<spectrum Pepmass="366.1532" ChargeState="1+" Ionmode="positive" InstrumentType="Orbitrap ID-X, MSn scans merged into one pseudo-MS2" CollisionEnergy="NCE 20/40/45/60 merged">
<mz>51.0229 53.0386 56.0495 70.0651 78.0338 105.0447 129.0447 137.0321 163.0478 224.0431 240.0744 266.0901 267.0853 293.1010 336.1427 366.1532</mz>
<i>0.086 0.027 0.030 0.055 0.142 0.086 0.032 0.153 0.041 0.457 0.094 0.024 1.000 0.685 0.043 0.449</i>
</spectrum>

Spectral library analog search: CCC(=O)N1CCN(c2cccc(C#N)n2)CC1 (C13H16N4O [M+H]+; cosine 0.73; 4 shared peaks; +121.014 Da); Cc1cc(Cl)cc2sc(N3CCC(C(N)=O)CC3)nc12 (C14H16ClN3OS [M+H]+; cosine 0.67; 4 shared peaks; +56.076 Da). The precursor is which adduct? [M+H]+. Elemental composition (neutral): C17H18F3N5O. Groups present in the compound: tertiary amine, pyridine, piperazine, pyrimidine, trifluoromethyl. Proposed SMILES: c1c(N2CCN(C3COC3)CC2)nc(-c2cccnc2)nc1C(F)(F)F.
